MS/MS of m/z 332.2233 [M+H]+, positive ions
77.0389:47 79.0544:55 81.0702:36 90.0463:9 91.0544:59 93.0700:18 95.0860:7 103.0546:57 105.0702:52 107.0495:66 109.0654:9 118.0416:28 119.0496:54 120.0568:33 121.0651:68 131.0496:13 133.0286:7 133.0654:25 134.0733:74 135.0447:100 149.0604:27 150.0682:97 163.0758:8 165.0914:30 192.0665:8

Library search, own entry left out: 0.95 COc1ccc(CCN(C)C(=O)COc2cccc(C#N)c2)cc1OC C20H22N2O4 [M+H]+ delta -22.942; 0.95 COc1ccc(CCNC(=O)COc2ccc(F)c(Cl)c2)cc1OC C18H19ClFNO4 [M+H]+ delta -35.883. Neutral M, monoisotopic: 331.2147. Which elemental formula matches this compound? C20H29NO3. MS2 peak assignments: 150.0682 C9H10O2+, 135.0447 C8H7O2+, 134.0733 C9H10O+, 121.0651 C8H9O+, 107.0495 C7H7O+. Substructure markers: 121.0651 = methoxybenzyl, 107.0495 = hydroxybenzyl, 91.0544 = benzyl/tropylium, 77.0389 = phenyl. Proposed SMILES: COc1ccc(CCNC(=O)C2C(C=C(C)C)C2(C)C)cc1OC. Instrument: Bruker timsTOF Pro 2. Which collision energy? 60 eV.
